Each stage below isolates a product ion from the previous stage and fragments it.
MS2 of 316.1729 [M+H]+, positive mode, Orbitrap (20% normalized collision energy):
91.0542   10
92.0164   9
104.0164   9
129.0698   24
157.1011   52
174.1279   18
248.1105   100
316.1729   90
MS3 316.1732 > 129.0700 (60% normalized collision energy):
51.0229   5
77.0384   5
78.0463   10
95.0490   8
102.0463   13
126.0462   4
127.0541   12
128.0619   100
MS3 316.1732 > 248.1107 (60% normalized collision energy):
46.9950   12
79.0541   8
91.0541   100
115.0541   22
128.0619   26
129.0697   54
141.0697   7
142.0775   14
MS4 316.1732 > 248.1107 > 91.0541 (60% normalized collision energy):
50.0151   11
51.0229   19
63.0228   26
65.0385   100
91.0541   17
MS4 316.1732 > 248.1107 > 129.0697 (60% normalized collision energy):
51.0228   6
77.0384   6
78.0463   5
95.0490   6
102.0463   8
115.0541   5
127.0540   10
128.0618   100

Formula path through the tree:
C19H26NOS+ -(C9H17NOS)-> C10H9+
C19H26NOS+ -(C5H8)-> C14H18NOS+ -(C7H11NOS)-> C7H7+
C19H26NOS+ -(C5H8)-> C14H18NOS+ -(C4H9NOS)-> C10H9+
MolecularFormula: C19H25NOS
What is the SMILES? O=C(CSC1CCCC1)N1CC2(CC(c3ccccc3)C2)C1
